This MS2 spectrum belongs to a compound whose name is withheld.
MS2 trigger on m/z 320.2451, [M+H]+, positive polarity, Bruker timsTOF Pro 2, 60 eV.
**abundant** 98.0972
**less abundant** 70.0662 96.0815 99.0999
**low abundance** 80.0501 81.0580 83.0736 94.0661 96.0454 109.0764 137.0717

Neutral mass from [M+H]+: 320.2451 - 1.0073 = 319.2378 Da.
7 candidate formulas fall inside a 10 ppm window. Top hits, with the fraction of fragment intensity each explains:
C14H30FN5O2 -1.7 ppm, 95%
C17H29N5O +1.9 ppm, 96%
C15H34N3O2P -3.3 ppm, 87%
We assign C17H29N5O, which fits the MS/MS peaks best (+1.9 ppm; RDBE = 6).
Identify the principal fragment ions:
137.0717 C7H9N2O+, loss of C10H21N3
98.0972 C6H12N+, loss of C11H18N4O
96.0815 C6H10N+, loss of C11H20N4O
70.0662 C4H8N+, loss of C13H22N4O
Fragmentation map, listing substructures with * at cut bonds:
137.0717 *Cc1cnc(OC)nc1C
98.0972 *C1CCCN(C)C1
96.0815 *C1CCCN(C)C1
Structure: COc1ncc(CN2CCN(C3CCCN(C)C3)CC2)c(C)n1 (C17H29N5O).
